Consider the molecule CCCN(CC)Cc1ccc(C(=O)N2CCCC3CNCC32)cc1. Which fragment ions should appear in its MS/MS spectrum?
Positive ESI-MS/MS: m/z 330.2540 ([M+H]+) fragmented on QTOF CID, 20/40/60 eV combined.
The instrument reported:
330.255;1.00 C20H32N3O+ / 243.150;0.30 C15H19N2O+ / 215.155;0.03 C14H19N2+ / 214.123;0.05 C14H16NO+ /
204.139;0.28 C13H18NO+ / 186.128;0.05 C13H16N+ / 162.092;0.06 C10H12NO+ / 146.060;0.03 C9H8NO+ /
144.082;0.02 C10H10N+ / 134.061;0.05 C8H8NO+ / 125.108;0.08 C7H13N2+ / 123.092;0.02 C7H11N2+ /
119.050;0.12 C8H7O+ / 118.066;0.06 C8H8N+ / 106.066;0.03 C7H8N+ / 105.034;0.38 C7H5O+ /
96.081;0.05 C6H10N+ / 91.055;0.32 C7H7+ / 84.081;0.05 C5H10N+ / 77.039;0.15 C6H5+
